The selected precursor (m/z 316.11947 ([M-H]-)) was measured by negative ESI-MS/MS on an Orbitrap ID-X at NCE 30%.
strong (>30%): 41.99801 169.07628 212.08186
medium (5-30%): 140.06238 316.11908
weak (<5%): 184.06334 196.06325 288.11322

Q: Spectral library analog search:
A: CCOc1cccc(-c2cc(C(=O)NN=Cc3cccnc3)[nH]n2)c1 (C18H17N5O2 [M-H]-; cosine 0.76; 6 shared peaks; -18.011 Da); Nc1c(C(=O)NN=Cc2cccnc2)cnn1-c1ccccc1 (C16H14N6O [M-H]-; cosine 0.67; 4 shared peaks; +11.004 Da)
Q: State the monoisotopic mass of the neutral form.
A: 317.1277
Q: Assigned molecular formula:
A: C18H15N5O
Q: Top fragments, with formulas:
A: 212.08186 C12H10N3O-; 169.07628 C11H9N2-; 41.99801 CNO-
Q: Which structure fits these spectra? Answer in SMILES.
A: O=C(NN=Cc1cccnc1)c1[nH]nc2c1CCc1ccccc1-2
Q: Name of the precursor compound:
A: N'-(3-pyridinylmethylene)-4,5-dihydro-1H-benzo[g]indazole-3-carbohydrazide
